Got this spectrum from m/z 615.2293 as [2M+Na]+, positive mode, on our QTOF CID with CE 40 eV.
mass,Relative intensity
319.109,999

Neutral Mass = 296.1195
Formula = C14H20N2O3S
